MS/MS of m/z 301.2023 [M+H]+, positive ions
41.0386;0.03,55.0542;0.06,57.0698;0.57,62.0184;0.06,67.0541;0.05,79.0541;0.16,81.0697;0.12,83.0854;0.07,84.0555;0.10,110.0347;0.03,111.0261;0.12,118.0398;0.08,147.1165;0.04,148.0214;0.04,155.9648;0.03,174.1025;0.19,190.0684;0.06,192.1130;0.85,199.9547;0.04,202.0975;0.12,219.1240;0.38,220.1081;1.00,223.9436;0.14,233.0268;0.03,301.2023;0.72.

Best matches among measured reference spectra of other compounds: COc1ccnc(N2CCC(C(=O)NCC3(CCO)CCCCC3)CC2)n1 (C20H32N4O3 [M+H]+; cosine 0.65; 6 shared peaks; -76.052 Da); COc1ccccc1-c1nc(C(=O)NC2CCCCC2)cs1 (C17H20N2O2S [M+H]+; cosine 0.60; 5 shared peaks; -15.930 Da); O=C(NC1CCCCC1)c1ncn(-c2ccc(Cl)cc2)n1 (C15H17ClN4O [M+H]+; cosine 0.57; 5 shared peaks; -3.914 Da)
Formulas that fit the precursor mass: C17H24N4O (0.0 ppm), C17H32S2 (+1.6 ppm), C12H24F4N4 (+4.4 ppm); 6 CHNOPSFCl formulas within 5 ppm
Best-fit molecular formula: C17H24N4O
Name: 7-TERT-BUTYL-N-CYCLOHEXYLPYRAZOLO[1,5-A]PYRIMIDINE-5-CARBOXAMIDE
Report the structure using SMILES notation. CC(C)(C)c1cc(C(=O)NC2CCCCC2)nc2ccnn12
Instrument: Orbitrap ID-X, MSn scans merged into one pseudo-MS2
Collision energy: stepped or merged NCE 20/40/45/60
